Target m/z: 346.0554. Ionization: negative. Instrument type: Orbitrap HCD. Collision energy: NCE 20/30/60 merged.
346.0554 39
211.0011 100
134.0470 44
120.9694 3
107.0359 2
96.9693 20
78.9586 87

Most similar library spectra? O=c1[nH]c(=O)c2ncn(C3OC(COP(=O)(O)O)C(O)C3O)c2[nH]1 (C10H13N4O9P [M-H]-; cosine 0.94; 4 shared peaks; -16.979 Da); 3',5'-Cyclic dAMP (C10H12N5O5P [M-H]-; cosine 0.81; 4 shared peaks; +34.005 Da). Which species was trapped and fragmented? [M-H]-. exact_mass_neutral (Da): 347.0631. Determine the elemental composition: C10H14N5O7P. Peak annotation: 211.0011 C5H8O7P-, 134.0470 C5H4N5-, 96.9693 H2O4P-, 78.9586 O3P-. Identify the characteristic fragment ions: 134.0470 = deprotonated adenine, 96.9693 = dihydrogen phosphate, 78.9586 = metaphosphate. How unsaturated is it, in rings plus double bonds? 7. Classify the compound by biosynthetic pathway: Carbohydrates / Nucleosides. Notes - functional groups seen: alcohol; phosphate; imidazole; pyrimidine. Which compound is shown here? 3'-Adenylic acid. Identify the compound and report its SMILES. Nc1ncnc2c1ncn2C1OC(CO)C(OP(=O)(O)O)C1O. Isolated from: Homo sapiens, Escherichia coli.
